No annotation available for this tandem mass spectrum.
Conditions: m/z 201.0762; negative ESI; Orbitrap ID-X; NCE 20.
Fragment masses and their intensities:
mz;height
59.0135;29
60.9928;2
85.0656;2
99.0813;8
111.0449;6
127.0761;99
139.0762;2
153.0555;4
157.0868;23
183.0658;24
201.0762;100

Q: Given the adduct [M-H]-, what is the neutral mass? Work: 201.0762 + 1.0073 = 202.0835 Da.
Accurate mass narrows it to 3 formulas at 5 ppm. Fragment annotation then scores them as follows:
C9H14O5 -3.2 ppm, 100%
C5H10F4N4 -3.4 ppm, 0%
C10H15FOS +3.5 ppm, 5%
Alternative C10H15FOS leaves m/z 127.0761 unexplained; C9H14O5 annotates it as C7H11O2-.
Going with C9H14O5 here - most fragments fit it, -3.2 ppm off, RDBE 3.
Observed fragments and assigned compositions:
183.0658 C9H11O4-, loss of water (H2O)
157.0868 C8H13O3-, loss of carbon dioxide (CO2)
127.0761 C7H11O2-, loss of C2H2O3
99.0813 C6H11O-, loss of C3H2O4
59.0135 C2H3O2-, loss of C7H10O3; acetate or sugar cross-ring ion
Product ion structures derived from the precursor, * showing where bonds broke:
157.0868 *C1(C(C)(O)CC)COC(=O)C1
Candidate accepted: CCC(C)(O)C1(C(=O)O)COC(=O)C1, C9H14O5.
Chemotaxonomic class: Lactones / Gamma butyrolactones
